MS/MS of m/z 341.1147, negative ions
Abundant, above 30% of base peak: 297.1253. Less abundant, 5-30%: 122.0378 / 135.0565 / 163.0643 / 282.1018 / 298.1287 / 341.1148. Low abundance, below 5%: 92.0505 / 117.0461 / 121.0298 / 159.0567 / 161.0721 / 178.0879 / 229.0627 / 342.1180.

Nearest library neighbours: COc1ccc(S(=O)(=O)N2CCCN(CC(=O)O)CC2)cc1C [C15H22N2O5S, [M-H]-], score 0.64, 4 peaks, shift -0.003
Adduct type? [M-H]-
Formula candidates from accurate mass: C18H18N2O5 (+1.2 ppm), C10H22N4O7S (+3.1 ppm), C12H20F2N2O7 (-5.5 ppm), C17H21F2O3P (+6.8 ppm), C14H24ClFO6 (-7.5 ppm); 77 CHNOPSFCl formulas within 10 ppm
Give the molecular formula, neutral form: C18H18N2O5
Major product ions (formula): 297.1253 C17H17N2O3-, 282.1018 C16H14N2O3-, 178.0879 C10H12NO2-, 163.0643 C9H9NO2-, 159.0567 C9H7N2O-, 135.0565 C7H7N2O-, 122.0378 C7H6O2-
What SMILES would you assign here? C(=O)(NC1COc2c(cccc2OC)C1)c1ccc(C(=O)O)c(C)n1
Instrument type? Bruker timsTOF Pro 2
Which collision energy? 20/40/60 eV combined
Collision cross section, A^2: 193.9
